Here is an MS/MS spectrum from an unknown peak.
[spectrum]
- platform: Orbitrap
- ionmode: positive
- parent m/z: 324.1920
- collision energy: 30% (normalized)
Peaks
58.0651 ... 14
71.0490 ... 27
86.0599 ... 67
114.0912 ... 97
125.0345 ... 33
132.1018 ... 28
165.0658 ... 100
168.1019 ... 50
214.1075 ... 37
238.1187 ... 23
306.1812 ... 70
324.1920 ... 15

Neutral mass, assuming [M+H]+: 324.1920 - 1.0073 = 323.1847 Da.
Against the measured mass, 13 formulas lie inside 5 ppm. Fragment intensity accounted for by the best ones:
C16H25N3O4 +0.7 ppm, 100%
C14H27F2N3OS +1.3 ppm, 61%
C9H25N9O2S -1.4 ppm, 76%
Looks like C16H25N3O4 is the answer: fragments fit, +0.7 ppm, RDBE 6.
Diagnostic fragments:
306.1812 C16H24N3O3+, loss of water (H2O)
238.1187 C11H16N3O3+, loss of C5H10O
168.1019 C9H14NO2+, loss of C7H12N2O2
165.0658 C8H9N2O2+, loss of C8H17NO2
132.1018 C6H14NO2+, loss of C10H12N2O2
125.0345 C5H5N2O2+, loss of C11H21NO2
114.0912 C6H12NO+, loss of C10H14N2O3
86.0599 C4H8NO+, loss of C12H18N2O3
71.0490 C4H7O+, loss of C12H19N3O3
The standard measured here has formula C16H25N3O4 and structure C1OCCN(C(=O)CCc2nc(C3CCCC3)no2)C1CCO.
